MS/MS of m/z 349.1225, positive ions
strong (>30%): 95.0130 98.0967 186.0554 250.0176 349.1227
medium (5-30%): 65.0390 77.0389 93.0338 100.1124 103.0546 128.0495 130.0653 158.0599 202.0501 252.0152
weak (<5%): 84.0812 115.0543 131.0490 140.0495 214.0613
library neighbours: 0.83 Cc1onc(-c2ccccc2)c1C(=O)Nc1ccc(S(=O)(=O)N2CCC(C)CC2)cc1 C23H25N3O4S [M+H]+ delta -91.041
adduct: [M+H]+
formula: C17H20N2O4S
diagnostic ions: 84.0812 = tetrahydropyridinium (piperidine type), 77.0389 = phenyl
smiles: CC1CCN(S(=O)(=O)c2ccc(NC(=O)c3ccco3)cc2)CC1
instrument: Bruker timsTOF Pro 2
collision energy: stepped 20/40/60 eV
ccs: 184.0
